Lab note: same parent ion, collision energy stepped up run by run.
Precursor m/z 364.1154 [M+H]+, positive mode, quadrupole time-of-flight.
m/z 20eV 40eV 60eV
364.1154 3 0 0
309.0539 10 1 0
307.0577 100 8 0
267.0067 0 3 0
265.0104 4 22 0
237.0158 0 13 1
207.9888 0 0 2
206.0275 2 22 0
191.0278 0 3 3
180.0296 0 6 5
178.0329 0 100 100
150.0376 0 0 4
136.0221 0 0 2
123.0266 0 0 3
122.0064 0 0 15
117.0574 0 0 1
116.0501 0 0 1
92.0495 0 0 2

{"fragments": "307.0577 C14H15N2O2S2+, 265.0104 C11H9N2O2S2+, 237.0158 C10H9N2OS2+", "formula": "C17H21N3O2S2", "smiles": "C=CCNC(=O)CSc1nc2sc3c(c2c(=O)n1CCC)CCC3"}
